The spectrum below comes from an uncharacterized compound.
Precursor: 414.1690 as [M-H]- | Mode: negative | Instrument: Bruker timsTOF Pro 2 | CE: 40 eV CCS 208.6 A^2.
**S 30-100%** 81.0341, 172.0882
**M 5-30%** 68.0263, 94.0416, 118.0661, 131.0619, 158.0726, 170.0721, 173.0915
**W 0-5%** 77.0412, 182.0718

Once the [M-H]- adduct is accounted for, M = 414.1690 + 1.0073 = 415.1763 Da.
Tolerance 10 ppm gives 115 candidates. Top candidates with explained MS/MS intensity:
C17H24F3N7S -0.8 ppm, 100%
C19H22FN7O3 -1.3 ppm, 100%
C22H21N7O2 +1.5 ppm, 100%
Parsimony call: C22H21N7O2 (+1.5 ppm, RDBE 16) beats C17H24F3N7S, which covers the fragments equally but needs more heteroatom kinds.
Explaining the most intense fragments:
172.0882 C10H10N3-, loss of C12H10N4O2
170.0721 C10H8N3-, loss of C12H12N4O2
131.0619 C8H7N2-, loss of C14H13N5O2
118.0661 C8H8N-, loss of C14H12N6O2
68.0263 C2H2N3-, loss of C20H18N4O2
Pretty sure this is O=C(NCc1ccc(Cn2cncn2)cc1)C(=O)Nc1ccnn1Cc1ccccc1 - formula checks out as C22H21N7O2.
